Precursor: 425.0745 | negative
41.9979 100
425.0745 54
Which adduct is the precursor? [M-H]-. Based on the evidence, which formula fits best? C20H18N4O3S2. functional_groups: sulfonamide, benzene ring, thiazole. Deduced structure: CCc1nc(-c2cccc(-c3noc(CNS(=O)(=O)c4ccccc4)n3)c2)cs1. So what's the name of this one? N-({3-[3-(2-ETHYL-1,3-THIAZOL-4-YL)PHENYL]-1,2,4-OXADIAZOL-5-YL}METHYL)BENZENESULFONAMIDE. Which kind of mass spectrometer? Orbitrap ID-X. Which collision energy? NCE 20%.
